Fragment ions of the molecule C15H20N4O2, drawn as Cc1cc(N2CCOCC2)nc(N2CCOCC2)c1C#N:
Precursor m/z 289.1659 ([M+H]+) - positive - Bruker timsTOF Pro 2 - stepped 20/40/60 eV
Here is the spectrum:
m/z | height %
131.062 | 9
157.072 | 11
158.075 | 10
172.087 | 9
173.091 | 8
174.100 | 10
186.099 | 8
200.119 | 9
201.115 | 12
244.145 | 18
245.141 | 15
289.166 | 100
Collision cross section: 170.9
